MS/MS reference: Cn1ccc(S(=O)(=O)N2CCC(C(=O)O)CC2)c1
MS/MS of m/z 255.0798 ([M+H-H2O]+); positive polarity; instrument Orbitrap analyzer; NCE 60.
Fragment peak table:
Ion at 144.0109, int. 9 C5H6NO2S+; Ion at 96.0440, int. 100 C5H6NO+; Ion at 86.0032, int. 12; Ion at 80.0490, int. 16 C5H6N+; Ion at 79.0208, int. 82; Ion at 63.9974, int. 28
Ion at 61.0103, int. 9
